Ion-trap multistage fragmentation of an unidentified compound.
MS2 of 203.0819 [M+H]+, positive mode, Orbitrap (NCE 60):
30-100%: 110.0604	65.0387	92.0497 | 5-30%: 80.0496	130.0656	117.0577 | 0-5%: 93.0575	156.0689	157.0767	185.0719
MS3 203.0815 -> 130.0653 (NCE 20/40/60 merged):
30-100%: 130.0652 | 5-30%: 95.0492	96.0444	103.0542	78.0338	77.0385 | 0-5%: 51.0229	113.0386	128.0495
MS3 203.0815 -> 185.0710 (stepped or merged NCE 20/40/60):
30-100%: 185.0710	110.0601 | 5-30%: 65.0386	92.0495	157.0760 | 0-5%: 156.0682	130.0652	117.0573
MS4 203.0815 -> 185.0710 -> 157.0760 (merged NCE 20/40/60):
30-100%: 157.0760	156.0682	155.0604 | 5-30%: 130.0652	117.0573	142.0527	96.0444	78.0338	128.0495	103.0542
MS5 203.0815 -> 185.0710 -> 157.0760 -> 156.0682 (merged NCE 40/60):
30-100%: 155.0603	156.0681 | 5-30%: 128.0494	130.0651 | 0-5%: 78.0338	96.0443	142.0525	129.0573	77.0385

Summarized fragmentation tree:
C11H11N2O2+ -(H2O)-> C11H9N2O+ -(CO)-> C10H9N2+ -(H)-> C10H8N2+
Q: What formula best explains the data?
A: C11H10N2O2
Q: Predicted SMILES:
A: O=C(O)c1cccn1Cc1ccccn1
